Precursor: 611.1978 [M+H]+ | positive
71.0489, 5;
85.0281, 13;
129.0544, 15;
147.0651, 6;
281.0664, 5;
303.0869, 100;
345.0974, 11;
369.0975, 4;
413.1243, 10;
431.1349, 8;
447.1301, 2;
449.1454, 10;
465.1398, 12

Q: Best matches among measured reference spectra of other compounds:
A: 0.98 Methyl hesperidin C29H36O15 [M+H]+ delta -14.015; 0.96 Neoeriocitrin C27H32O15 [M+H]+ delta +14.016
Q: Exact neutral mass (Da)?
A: 610.1898
Q: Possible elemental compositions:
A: C19H36FN4O15P (+1.1 ppm), C28H34O15 (+1.2 ppm), C32H31N6O3PS (-1.8 ppm), C28H34ClF3N6S2 (-3.6 ppm); 448 CHNOPSFCl formulas within 5 ppm
Q: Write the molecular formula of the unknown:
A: C28H34O15
Q: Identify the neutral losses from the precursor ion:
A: C6H10O4 (an anhydro-deoxyhexose) to 465.1398, C6H10O5 (an anhydrohexose) to 449.1454, C6H12O6 (a hexose) to 431.1349
Q: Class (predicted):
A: Phenylpropanoids and polyketides > Flavonoids > Flavonoid glycosides
Q: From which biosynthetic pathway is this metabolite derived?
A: Shikimates and Phenylpropanoids; Flavonoids; Flavanones
Q: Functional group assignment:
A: ketone, phenol, alcohol, methoxy, glycoside, benzene ring
Q: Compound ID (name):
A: hesperidin
Q: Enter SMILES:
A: COc1ccc(C2CC(=O)c3c(O)cc(OC4OC(COC5OC(C)C(O)C(O)C5O)C(O)C(O)C4O)cc3O2)cc1O
Q: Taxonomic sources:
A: Citrus reticulata, Citrus deliciosa and 56 more
Q: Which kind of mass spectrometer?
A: Orbitrap ID-X
Q: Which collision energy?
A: 15% (normalized)
